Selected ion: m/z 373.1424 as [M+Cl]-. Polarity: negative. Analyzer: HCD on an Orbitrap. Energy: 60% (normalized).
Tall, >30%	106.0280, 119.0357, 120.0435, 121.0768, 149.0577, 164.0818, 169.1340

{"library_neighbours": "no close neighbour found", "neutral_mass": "338.1743", "candidate_formulas": "C12H19FN10O (+0.8 ppm), C11H26N6O4S (-1.8 ppm), C16H26ClF3N2 (-2.0 ppm), C12H27FN6S2 (+2.2 ppm), C19H22N4O2 (-3.8 ppm); 22 CHNOPSFCl formulas within 5 ppm", "formula": "C19H22N4O2", "fragments": "164.0818 C8H10N3O-; 121.0768 C7H9N2-", "smiles": "O=C(NC(CO)Cc1c[nH]c2ccccc12)C1CCc2nccn2C1"}
